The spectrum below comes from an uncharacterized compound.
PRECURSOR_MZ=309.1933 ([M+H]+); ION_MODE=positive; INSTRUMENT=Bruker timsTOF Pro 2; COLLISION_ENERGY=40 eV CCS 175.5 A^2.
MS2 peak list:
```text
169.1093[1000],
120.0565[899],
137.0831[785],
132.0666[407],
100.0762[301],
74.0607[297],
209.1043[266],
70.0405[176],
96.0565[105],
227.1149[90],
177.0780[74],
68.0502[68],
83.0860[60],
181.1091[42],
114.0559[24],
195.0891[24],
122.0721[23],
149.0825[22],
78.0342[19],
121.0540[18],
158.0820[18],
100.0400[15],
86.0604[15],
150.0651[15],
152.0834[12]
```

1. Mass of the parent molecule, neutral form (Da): 308.1848
2. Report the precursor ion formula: C15H25N4O3+
3. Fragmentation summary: 209.1043 C9H13N4O2+; 169.1093 C7H13N4O+; 137.0831 C6H9N4+; 132.0666 C5H10NO3+; 120.0565 C6H6N3+; 100.0762 C5H10NO+; 74.0607 C3H8NO+; 70.0405 C2H4N3+
4. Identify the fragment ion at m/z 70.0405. C2H4N3+
5. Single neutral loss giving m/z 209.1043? C6H12O
6. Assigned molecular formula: C15H24N4O3
7. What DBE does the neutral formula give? 6
8. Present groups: amide, methoxy, pyrrolidine
9. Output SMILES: C1(c2ncn[nH]2)CC(OC)CN1C(=O)COC1CCCCC1
